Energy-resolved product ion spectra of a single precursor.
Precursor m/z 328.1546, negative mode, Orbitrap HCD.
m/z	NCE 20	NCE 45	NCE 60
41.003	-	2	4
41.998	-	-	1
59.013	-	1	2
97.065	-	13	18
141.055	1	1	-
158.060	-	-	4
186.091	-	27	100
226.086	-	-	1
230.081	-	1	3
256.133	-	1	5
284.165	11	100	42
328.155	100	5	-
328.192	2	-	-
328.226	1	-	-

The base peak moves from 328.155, C19H22NO4-, at the lowest energy to 186.091, C12H12NO-, at the highest.
adduct: [M-H]-
fragments: 284.165 C18H22NO2-; 186.091 C12H12NO-; 97.065 C6H9O-
formula: C19H23NO4
smiles: CC(C)(CC(=O)O)CC(=O)Nc1ccc2oc3c(c2c1)CCCC3
